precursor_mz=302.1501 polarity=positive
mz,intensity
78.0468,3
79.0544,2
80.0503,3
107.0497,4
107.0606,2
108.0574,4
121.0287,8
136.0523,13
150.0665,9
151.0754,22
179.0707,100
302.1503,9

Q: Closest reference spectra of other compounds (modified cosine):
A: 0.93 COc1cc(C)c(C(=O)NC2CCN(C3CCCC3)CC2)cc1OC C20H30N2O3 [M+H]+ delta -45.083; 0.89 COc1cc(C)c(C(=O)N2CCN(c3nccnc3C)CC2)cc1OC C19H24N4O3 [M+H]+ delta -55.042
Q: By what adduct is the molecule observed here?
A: [M+H]+
Q: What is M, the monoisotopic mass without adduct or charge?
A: 301.1426
Q: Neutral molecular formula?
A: C16H19N3O3
Q: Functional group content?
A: amide, methoxy, benzene ring, pyrazole
Q: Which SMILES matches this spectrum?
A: COc1cc(C)c(C(=O)N2CCc3[nH]ncc3C2)cc1OC
Q: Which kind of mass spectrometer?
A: Bruker timsTOF Pro 2
Q: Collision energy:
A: 20/40/60 eV combined
Q: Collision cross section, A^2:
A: 173.6
